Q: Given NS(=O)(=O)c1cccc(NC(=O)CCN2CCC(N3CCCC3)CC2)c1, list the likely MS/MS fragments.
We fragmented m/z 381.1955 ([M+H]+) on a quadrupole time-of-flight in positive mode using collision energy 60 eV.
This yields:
mid-size peaks (5-30%): 227.049, 184.019, 156.012, 147.068, 146.060, 138.092, 119.073, 118.065, 112.113, 110.097, 108.045, 98.097, 84.082, 80.050, 70.066. big peaks (30-100%): 199.018, 185.039, 171.023, 107.061, 96.081.
